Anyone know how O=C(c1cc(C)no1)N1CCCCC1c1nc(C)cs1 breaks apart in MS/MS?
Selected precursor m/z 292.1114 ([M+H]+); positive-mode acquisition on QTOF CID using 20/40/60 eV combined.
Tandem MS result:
>30%	82.0289 [C4H4NO+] 110.0243 [C5H4NO2+] 179.0821 [C9H11N2O2+] 292.1121 [C14H18N3O2S+]
5-30%	100.0219 [C4H6NS+] 112.0220 [C5H6NS+] 137.0297 [C7H7NS+] 138.0375 [C7H8NS+] 139.0457 [C7H9NS+] 150.0376 [C8H8NS+] 166.0691 [C9H12NS+] 193.0975 [C10H13N2O2+]
CCS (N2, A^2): 165.2
